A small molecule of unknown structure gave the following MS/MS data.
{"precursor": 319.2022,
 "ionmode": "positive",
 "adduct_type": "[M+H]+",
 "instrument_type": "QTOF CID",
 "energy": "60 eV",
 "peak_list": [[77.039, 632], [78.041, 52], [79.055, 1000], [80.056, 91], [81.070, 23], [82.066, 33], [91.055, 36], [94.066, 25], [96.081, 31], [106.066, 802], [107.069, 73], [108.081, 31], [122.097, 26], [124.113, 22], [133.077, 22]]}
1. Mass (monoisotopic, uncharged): 318.1943
2. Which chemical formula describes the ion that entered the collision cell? C18H27N2O3+
3. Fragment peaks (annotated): 106.066 C7H8N+, 91.055 C7H7+, 82.066 C5H8N+, 79.055 C6H7+, 77.039 C6H5+
4. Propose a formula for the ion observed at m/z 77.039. C6H5+
5. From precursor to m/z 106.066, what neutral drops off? C11H19NO3
6. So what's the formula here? C18H26N2O3
7. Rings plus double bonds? 7
8. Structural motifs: amide; pyridine; morpholine
9. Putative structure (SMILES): C1C(C)OCCC12CN(C(=O)c1cccc(CC)n1)CC(C)O2
